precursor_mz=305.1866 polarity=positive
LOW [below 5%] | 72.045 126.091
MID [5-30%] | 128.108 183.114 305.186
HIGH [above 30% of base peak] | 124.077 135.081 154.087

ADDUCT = [M+H]+
NEUTRAL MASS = 304.1787
FORMULA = C17H24N2O3
FRAGMENTS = 183.114 C9H15N2O2+; 154.087 C8H12NO2+; 135.081 C9H11O+; 128.108 C7H14NO+; 124.077 C7H10NO+
SMILES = COc1ccc(CNC(=O)N2CCOCC2C2CC2)cc1C
NAME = 3-cyclopropyl-N-[(4-methoxy-3-methylphenyl)methyl]morpholine-4-carboxamide
INSTRUMENT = Bruker timsTOF Pro 2
COLLISION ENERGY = 20 eV
CCS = 175.8
